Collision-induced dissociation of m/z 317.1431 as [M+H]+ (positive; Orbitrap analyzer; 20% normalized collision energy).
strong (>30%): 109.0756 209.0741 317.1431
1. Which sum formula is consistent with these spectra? C16H20N4OS
2. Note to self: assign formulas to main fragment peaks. 209.0741 C10H13N2OS+, 109.0756 C6H9N2+
3. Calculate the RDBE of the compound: 9
4. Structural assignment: Cc1cccc(NC(=O)C2CCCN(Cc3cscn3)C2)n1
